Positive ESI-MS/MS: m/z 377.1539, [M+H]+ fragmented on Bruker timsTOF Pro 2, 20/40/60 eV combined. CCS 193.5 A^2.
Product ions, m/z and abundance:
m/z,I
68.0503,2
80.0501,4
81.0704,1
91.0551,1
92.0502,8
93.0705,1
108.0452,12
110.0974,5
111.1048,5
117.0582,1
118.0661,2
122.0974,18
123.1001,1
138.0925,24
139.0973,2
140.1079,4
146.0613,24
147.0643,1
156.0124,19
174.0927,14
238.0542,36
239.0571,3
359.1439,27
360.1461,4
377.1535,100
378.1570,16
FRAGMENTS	359.1439 C19H23N2O3S+, 238.0542 C11H12NO3S+, 174.0927 C11H12NO+, 156.0124 C6H6NO2S+, 146.0613 C9H8NO+, 138.0925 C8H12NO+, 122.0974 C8H12N+, 92.0502 C6H6N+
NEUTRAL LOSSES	H2O (water) to 359.1439
FORMULA	C19H24N2O4S
GROUPS	amide, alcohol, sulfonamide, benzene ring, pyrrolidine
SMILES	N(C(=O)C1CCC1)c1ccc(S(=O)(=O)N2CC3CC4CC3C2C4O)cc1
